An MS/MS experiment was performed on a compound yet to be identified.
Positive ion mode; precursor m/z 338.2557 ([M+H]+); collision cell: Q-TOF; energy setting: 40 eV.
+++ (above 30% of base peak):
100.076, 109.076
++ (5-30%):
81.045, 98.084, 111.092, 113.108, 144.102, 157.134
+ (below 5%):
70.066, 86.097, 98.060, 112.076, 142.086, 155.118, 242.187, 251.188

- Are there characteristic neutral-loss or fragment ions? 100.076 = methylene-morpholinium
- Suggest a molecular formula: C17H31N5O2
- Elucidated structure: CCn1ccnc1CN1CCN(CC(O)CN2CCOCC2)CC1
- Title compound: 1-{4-[(1-ethyl-1H-imidazol-2-yl)methyl]piperazin-1-yl}-3-(morpholin-4-yl)propan-2-ol
